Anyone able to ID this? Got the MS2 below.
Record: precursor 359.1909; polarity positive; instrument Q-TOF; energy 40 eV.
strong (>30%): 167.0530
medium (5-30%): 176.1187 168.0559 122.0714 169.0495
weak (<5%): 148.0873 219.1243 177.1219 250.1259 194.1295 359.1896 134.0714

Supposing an [M+H]+ ion, M works out to 359.1909 - 1.0073 = 358.1836 Da.
Candidates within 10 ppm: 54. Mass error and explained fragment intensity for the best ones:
C17H31N2O2PS -2.1 ppm, 95%
C19H26N4OS +2.5 ppm, 98%
C18H31ClN2OS -2.6 ppm, 95%
C19H26N4OS accounts for the largest share of fragment intensity and is selected (+2.5 ppm, RDBE 9).
Breaking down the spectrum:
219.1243 C11H15N4O+, loss of C8H12S
176.1187 C10H14N3+, loss of C9H13NOS
167.0530 C9H11OS+, loss of C10H16N4
148.0873 C8H10N3+, loss of C11H17NOS
122.0714 C6H8N3+, loss of C13H19NOS
Fragments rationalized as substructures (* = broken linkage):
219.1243 *C(=O)NC1CCCN(c2ccc(C)nn2)C1
176.1187 *C1CCCN(c2ccc(C)nn2)C1
167.0530 *C(=O)c1cc(CCC)c(C)s1
Best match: 5-methyl-N-[1-(6-methylpyridazin-3-yl)piperidin-3-yl]-4-propylthiophene-2-carboxamide (C19H26N4OS), SMILES c1(C)sc(C(=O)NC2CCCN(c3ccc(C)nn3)C2)cc1CCC
